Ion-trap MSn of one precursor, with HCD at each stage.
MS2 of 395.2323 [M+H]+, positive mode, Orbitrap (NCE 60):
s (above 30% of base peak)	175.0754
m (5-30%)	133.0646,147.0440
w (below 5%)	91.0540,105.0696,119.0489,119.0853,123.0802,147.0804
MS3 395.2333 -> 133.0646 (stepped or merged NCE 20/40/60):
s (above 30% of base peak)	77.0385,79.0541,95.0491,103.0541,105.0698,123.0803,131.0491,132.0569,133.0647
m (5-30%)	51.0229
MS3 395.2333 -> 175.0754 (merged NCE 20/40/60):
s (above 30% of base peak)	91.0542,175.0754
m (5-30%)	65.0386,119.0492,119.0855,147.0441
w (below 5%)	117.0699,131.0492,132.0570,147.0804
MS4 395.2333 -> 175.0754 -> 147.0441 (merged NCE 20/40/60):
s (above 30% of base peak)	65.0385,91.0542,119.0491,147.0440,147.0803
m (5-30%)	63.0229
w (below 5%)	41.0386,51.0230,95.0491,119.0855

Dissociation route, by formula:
C24H31N2O3+ -(C15H22N2O2)-> C9H9O+
C24H31N2O3+ -(C13H20N2O)-> C11H11O2+ -(C2H4)-> C9H7O2+
1. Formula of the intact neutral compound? C24H30N2O3
2. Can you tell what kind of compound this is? Benzopyrans / 1-benzopyrans
3. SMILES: Cc1cc(C)cc(C(=O)N(NC(=O)c2ccc3c(c2C)CCCO3)C(C)(C)C)c1
4. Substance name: chromafenozide
